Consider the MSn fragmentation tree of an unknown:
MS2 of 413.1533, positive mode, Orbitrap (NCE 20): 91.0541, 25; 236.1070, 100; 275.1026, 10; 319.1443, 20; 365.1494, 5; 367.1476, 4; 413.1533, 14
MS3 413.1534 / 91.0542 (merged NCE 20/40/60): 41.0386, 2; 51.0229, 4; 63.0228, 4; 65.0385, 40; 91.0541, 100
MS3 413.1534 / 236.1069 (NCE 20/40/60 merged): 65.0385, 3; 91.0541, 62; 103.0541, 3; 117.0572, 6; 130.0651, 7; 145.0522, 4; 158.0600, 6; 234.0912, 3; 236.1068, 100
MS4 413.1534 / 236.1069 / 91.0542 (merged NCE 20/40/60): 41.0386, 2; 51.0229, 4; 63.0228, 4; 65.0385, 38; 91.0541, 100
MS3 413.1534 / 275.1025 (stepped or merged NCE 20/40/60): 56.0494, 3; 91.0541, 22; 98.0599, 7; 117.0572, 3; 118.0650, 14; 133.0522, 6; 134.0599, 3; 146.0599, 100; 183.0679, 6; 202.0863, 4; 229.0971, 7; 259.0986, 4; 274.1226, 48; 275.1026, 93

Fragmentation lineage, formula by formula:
C22H25N2O4S+, minus C15H18N2O4S gives C7H7+
C22H25N2O4S+, minus C6H11NO3S gives C16H14NO+, minus C9H7NO gives C7H7+
C22H25N2O4S+, minus C8H10S gives C14H15N2O4+
Ionized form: [M+H]+. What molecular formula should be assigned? C22H24N2O4S. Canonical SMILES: CSCCC(NC(=O)Cn1ccc2cc(OCc3ccccc3)ccc21)C(=O)O.
